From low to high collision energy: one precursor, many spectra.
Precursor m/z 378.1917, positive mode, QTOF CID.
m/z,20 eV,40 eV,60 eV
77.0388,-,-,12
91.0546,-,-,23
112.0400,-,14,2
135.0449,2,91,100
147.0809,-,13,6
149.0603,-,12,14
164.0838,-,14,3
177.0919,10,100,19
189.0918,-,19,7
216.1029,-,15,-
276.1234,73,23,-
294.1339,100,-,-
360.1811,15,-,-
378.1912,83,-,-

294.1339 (C15H20NO5+) is most intense at low collision energy but is overtaken by 135.0449 (C8H7O2+) at high collision energy.
1. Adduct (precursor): [M+H]+
2. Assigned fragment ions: 360.1811 C20H26NO5+; 294.1339 C15H20NO5+; 276.1234 C15H18NO4+; 216.1029 C13H14NO2+; 189.0918 C12H13O2+; 177.0919 C11H13O2+; 164.0838 C10H12O2+; 149.0603 C9H9O2+
3. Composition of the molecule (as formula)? C20H27NO6
4. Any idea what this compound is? 3-{2-[(2,2-dimethyl-2,3-dihydro-1-benzofuran-7-yl)oxy]-N-(oxan-4-yl)acetamido}propanoic acid
5. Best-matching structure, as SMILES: CC1(C)Cc2cccc(OCC(=O)N(CCC(=O)O)C3CCOCC3)c2O1
